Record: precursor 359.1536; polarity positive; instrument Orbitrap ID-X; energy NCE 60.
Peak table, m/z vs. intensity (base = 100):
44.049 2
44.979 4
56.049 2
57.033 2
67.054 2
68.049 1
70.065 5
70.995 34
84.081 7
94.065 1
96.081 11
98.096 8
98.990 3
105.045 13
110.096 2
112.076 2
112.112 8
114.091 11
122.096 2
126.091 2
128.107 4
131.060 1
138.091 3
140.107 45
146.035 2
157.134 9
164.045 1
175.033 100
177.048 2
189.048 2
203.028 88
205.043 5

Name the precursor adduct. [M+H]+. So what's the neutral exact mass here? 358.1463. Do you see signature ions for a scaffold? 70.065 = pyrrolinium (proline/pyrrolidine immonium). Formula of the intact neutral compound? C18H22N4O2S. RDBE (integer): 10. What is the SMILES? O=C(Cc1csc(-c2ccccn2)n1)NCC1CN2CCCC2CO1.
